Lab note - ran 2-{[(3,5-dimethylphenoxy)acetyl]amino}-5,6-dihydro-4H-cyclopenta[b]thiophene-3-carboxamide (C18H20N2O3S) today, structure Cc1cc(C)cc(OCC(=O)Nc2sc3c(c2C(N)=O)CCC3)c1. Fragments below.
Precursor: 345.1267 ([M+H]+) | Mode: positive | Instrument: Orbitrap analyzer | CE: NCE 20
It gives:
m/z (Th) | 135.0805 | 166.0322 | 178.0323 | 196.0426 | 206.0270 | 310.0896 | 328.0999
int | 5.3 | 7.5 | 8.1 | 4.6 | 100.0 | 40.9 | 57.2
